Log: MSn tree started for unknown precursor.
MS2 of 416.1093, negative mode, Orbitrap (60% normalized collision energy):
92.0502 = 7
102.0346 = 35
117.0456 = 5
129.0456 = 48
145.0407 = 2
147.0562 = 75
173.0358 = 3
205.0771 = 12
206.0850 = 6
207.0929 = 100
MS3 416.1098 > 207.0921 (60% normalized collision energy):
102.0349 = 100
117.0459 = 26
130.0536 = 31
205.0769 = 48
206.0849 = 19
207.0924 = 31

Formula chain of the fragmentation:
C20H17ClF2N5O- -(C6H6ClF2N3O)-> C14H11N2-
{"adduct": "[M+Cl]-", "formula": "C20H17F2N5O", "smiles": "Cn1ncc(NC(=O)C(c2ccccc2)n2cnc3ccccc32)c1C(F)F"}
